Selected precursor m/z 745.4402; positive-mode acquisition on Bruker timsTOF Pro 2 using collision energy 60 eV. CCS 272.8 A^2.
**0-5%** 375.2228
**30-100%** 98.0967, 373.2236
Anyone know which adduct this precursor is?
[2M+H]+
From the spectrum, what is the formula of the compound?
C20H28N4O3
Fragmentation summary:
373.2236 C20H29N4O3+; 98.0967 C6H12N+
Annotation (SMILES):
Cc1ccc(NC(=O)C2(C)CCNC2=O)cc1NC(=O)CN1CCCCC1
